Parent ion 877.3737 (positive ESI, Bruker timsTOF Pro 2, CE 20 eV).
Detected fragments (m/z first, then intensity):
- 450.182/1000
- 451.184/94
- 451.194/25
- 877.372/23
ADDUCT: [2M+Na]+
FORMULA: C23H29N3O3S
